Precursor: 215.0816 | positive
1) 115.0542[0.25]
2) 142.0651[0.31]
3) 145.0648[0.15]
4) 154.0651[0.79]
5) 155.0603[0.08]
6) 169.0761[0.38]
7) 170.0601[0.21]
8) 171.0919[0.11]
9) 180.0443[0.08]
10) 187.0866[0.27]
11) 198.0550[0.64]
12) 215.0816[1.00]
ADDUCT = [M+H]+
FORMULA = C12H10N2O2
FRAGMENTS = 198.0550 C12H8NO2+, 169.0761 C11H9N2+, 154.0651 C11H8N+
SMILES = Nc1ncc(C(=O)O)cc1-c1ccccc1
NAME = 6-amino-5-phenylpyridine-3-carboxylic acid
INSTRUMENT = Orbitrap ID-X
COLLISION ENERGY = NCE 45
